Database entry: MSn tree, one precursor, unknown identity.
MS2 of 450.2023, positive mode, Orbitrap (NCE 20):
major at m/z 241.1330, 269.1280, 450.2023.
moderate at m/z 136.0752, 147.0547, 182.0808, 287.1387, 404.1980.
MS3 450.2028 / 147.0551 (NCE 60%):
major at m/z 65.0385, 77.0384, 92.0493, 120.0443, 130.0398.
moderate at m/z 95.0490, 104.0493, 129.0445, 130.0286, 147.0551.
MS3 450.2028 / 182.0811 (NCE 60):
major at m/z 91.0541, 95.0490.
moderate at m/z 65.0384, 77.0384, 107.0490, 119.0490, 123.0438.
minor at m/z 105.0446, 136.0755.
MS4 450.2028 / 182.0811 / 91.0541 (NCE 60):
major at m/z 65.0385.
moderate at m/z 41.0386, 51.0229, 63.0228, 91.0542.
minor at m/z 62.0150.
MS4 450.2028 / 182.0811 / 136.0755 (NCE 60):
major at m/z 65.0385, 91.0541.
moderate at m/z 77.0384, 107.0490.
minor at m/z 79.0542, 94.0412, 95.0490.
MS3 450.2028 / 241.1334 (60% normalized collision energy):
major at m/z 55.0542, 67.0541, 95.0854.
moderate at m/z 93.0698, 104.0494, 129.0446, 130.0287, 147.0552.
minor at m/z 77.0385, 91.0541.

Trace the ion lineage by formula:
C25H28N3O5+, minus C17H21NO4 gives C8H7N2O+
C25H28N3O5+, minus C16H16N2O2 gives C9H12NO3+, minus C2H5NO3 gives C7H7+
C25H28N3O5+, minus C16H16N2O2 gives C9H12NO3+, minus CH2O2 gives C8H10NO+
C25H28N3O5+, minus C10H11NO4 gives C15H17N2O+
ADDUCT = [M+H]+
FORMULA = C25H27N3O5
SMILES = O=C(NC(Cc1ccc(O)cc1)C(=O)O)C1CCC(Cn2cnc3ccccc3c2=O)CC1
